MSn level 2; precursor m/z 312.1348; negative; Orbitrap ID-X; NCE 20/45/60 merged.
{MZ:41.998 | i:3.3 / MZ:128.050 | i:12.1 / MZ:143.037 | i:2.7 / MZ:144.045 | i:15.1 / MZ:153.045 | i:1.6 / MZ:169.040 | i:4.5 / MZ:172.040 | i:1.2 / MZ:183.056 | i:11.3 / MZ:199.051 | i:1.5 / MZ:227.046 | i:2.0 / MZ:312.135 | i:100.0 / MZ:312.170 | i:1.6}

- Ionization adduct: [M-H]-
- neutral_monoisotopic_mass: 313.1426
- What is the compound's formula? C17H19N3O3
- Diagnostic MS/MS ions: 41.998 = cyanate
- Connectivity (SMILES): CC1CCN(C(=O)CNC(=O)c2c[nH]c3ccccc3c2=O)C1
